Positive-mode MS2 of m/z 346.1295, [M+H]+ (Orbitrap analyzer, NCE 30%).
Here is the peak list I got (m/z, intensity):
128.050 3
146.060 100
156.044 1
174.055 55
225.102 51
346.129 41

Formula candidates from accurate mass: C19H23NOS2 (+0.3 ppm), C19H15N5O2 (-1.0 ppm), C14H18F3N5S (-3.7 ppm); 33 CHNOPSFCl formulas within 5 ppm. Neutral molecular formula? C19H15N5O2. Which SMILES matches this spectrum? N#Cc1nccnc1OC1CCN(C(=O)c2nccc3ccccc23)C1.
